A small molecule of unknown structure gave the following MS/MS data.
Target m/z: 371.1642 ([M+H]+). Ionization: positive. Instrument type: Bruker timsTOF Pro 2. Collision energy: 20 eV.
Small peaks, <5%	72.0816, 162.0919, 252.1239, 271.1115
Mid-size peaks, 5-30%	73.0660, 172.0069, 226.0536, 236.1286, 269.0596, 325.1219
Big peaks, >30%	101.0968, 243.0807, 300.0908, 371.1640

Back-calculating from [M+H]+, 371.1642 - 1.0073 yields a neutral mass of 370.1569 Da.
Elemental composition C17H26N2O5S (+1.8 ppm, RDBE 6), picked from 84 formulas within 10 ppm.
Proposed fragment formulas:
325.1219 C15H21N2O4S+, loss of ethanol (C2H6O)
300.0908 C13H18NO5S+, loss of pyrrolidine (C4H9N)
243.0807 C10H15N2O3S+, loss of C7H12O2
236.1286 C13H18NO3+, loss of C4H9NO2S
226.0536 C10H12NO3S+, loss of C7H15NO2
101.0968 C6H13O+, loss of C11H14N2O4S
73.0660 C4H9O+, loss of C13H18N2O4S
These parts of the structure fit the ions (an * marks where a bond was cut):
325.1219 *C(C(=O)Nc1cc(S(=O)(=O)N2CCCC2)ccc1O)C(C)C
300.0908 *S(=O)(=O)c1ccc(O)c(NC(=O)C(OCC)C(C)C)c1
243.0807 *Nc1cc(S(=O)(=O)N2CCCC2)ccc1O
236.1286 *c1ccc(O)c(NC(=O)C(OCC)C(C)C)c1
Our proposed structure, CCOC(C(=O)Nc1cc(S(=O)(=O)N2CCCC2)ccc1O)C(C)C, matches the formula C17H26N2O5S.
